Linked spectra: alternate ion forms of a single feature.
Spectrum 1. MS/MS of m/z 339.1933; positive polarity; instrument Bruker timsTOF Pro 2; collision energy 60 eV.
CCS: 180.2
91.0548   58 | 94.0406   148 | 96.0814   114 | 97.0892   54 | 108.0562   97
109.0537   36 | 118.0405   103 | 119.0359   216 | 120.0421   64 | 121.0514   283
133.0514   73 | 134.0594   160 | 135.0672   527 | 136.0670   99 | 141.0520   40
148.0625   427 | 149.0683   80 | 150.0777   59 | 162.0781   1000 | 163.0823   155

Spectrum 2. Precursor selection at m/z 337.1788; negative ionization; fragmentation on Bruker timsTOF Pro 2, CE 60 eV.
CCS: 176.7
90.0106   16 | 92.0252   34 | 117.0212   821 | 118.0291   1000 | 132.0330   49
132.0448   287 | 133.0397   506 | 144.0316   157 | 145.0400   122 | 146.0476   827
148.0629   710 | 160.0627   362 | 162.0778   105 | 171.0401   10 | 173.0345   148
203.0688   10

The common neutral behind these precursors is 338.1860 from 339.1933 as [M+H]+; 338.1861 from 337.1788 as [M-H]-.
MolecularFormula: C18H22N6O. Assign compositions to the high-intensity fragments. from the [M+H]+ precursor, 162.0781 C7H8N5+, 148.0625 C6H6N5+, 121.0514 C5H5N4+, 119.0359 C5H3N4+, 96.0814 C6H10N+. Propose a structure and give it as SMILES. CCC(CNC(=O)CN(C)c1ncnc2nc[nH]c12)c1ccccc1. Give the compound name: 2-[methyl(7H-purin-6-yl)amino]-N-(2-phenylbutyl)acetamide.
